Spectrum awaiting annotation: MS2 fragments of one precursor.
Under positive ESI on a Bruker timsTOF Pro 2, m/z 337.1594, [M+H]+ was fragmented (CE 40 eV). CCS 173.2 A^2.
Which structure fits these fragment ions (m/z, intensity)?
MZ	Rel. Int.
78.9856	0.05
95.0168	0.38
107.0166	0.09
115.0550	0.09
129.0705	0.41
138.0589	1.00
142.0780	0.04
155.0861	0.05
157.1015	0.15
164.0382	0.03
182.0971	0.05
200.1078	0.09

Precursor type [M+H]+; M(neutral) = 337.1594 - 1.0073 = 336.1521 Da.
We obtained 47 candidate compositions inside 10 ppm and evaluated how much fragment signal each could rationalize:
C17H22ClFN4 +1.3 ppm, 98%
C17H24N2O3S +4.0 ppm, 100%
C18H17FN6 +6.7 ppm, 98%
Annotation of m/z 78.9856 as CH3O2S+ requires C17H24N2O3S; C18H17FN6 cannot supply it.
Most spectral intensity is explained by C17H24N2O3S; it sits at +4.0 ppm with RDBE 7.
Formulas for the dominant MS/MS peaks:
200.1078 C13H14NO+, loss of C4H11NO2S
157.1015 C12H13+, loss of C5H12N2O3S
138.0589 C4H12NO2S+, loss of C13H13NO
129.0705 C10H9+, loss of C7H16N2O3S
115.0550 C9H7+, loss of C8H18N2O3S
107.0166 C3H7O2S+, loss of C14H18N2O
95.0168 C2H7O2S+, loss of C15H18N2O
Substructures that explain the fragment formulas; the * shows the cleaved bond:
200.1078 *C(=O)NCC1CC12CCc1ccccc12
157.1015 *CC1CC12CCc1ccccc12
138.0589 *N(C)CCS(C)(=O)=O
129.0705 *CC1(*)CCc2ccccc21
It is 1-({2',3'-dihydrospiro[cyclopropane-1,1'-inden]-3-yl}methyl)-3-(2-methanesulfonylethyl)-3-methylurea, C17H24N2O3S; SMILES string C12(CCc3ccccc31)CC2CNC(=O)N(C)CCS(C)(=O)=O.
